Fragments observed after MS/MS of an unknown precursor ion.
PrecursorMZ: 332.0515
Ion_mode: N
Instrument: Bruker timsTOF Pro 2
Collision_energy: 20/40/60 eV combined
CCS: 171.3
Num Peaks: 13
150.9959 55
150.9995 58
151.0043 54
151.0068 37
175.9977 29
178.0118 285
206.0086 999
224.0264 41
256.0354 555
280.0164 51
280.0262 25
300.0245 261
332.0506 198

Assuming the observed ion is [M-H]-, M is 332.0515 + 1.0073 = 333.0588 Da.
Entry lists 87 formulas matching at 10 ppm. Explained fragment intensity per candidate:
C16H16NO3PS -0.2 ppm, 97%
C15H12FN3O3S +1.3 ppm, 98%
C9H13FN7O2PS +4.4 ppm, 100%
C11H11F3N5O2P -4.4 ppm, 99%
Fragments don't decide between C15H12FN3O3S and C9H13FN7O2PS here. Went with C15H12FN3O3S (+1.3 ppm, RDBE 11).
Taking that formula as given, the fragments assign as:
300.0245 C14H7FN3O2S-, loss of methanol (CH4O)
256.0354 C13H7FN3S-, loss of C2H4O3
206.0086 C10H5FNOS-, loss of C5H6N2O2
178.0118 C9H5FNS-, loss of C6H6N2O3
Taken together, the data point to COC(=O)c1sc2cccc(F)c2c1CNC(=O)c1cnc[nH]1 (C15H12FN3O3S).
